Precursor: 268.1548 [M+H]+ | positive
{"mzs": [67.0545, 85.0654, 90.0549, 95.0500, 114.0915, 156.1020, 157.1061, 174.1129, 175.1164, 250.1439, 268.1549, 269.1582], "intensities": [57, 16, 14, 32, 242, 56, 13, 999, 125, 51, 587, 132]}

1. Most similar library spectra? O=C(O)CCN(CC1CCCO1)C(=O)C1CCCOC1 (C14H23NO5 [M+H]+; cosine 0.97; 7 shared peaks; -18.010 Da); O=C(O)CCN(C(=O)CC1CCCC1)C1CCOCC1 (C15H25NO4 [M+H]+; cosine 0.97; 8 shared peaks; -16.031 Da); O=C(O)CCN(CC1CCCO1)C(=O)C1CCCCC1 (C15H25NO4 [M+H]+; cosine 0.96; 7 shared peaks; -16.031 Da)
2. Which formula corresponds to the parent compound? C14H21NO4
3. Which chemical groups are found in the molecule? carboxylic acid, amide
4. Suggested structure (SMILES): O=C(O)CCN(CC1CCCO1)C(=O)C1CC=CC1
5. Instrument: Bruker timsTOF Pro 2
6. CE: 20 eV
7. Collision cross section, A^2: 159.5
